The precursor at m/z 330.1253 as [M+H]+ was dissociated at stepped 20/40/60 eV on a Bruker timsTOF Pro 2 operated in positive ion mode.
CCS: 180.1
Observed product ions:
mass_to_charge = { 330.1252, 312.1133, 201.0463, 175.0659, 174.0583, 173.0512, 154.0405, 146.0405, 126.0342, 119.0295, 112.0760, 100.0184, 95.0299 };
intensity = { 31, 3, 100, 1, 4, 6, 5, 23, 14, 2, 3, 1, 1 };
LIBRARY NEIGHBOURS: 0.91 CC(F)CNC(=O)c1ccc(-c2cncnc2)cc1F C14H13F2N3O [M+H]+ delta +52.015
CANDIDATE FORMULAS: C17H16FN3O3 (+1.4 ppm), C14H21Cl2N5 (+1.9 ppm), C15H18F3N3S (+2.0 ppm), C15H21FNO4P (-3.6 ppm); 54 CHNOPSFCl formulas within 10 ppm
FORMULA: C17H16FN3O3
FRAGMENTS: 312.1133 C17H15FN3O2+; 201.0463 C11H6FN2O+; 173.0512 C10H6FN2+; 146.0405 C9H5FN+
SMILES: c1(C(=O)N2CC(C)C(C(=O)O)C2)ccc(-c2cncnc2)cc1F
NAME: rac-(3R,4R)-1-[2-fluoro-4-(pyrimidin-5-yl)benzoyl]-4-methylpyrrolidine-3-carboxylic acid
